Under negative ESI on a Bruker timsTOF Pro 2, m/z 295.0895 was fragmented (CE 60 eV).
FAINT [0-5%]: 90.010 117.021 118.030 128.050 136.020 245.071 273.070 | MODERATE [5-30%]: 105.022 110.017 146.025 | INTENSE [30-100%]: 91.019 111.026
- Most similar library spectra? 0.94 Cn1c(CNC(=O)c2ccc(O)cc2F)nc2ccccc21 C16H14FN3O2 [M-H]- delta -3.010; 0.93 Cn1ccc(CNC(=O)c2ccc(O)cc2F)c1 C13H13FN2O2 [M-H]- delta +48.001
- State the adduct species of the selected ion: [M-H]-
- Possible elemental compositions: C11H19Cl2FN4 (-1.0 ppm), C17H13FN2O2 (+2.3 ppm), C14H17ClF4 (+4.3 ppm), C10H18F2N4S2 (+9.1 ppm); 41 CHNOPSFCl formulas within 10 ppm
- Predicted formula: C17H13FN2O2
- Functional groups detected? amide, phenol, benzene ring, pyridine, aryl fluoride
- Structure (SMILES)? O=C(NCc1ccnc2ccccc12)c1ccc(O)cc1F
